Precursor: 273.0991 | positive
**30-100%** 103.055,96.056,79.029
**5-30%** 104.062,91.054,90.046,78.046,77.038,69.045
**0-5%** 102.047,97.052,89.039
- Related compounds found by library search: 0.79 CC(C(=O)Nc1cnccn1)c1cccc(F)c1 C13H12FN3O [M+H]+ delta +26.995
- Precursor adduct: [M+H]+
- Formula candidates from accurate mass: C6H18ClN6O2P (+0.3 ppm), C13H12N4O3 (+3.2 ppm), C7H14F2N4O5 (-5.2 ppm), C9H16F3N2O2P (+6.2 ppm), C13H15ClF2N2 (+9.7 ppm); 30 CHNOPSFCl formulas within 10 ppm
- Empirical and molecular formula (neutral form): C13H12N4O3
- Main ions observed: 104.062 C8H8+, 103.055 C8H7+, 96.056 C4H6N3+, 91.054 C7H7+, 90.046 C7H6+, 79.029 C4H3N2+, 78.046 C6H6+, 77.038 C6H5+
- In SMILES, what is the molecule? O=C(CCc1cccc([N+](=O)[O-])c1)Nc1cnccn1
- MS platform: Bruker timsTOF Pro 2
- CE: 60 eV
- Collision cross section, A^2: 155.6
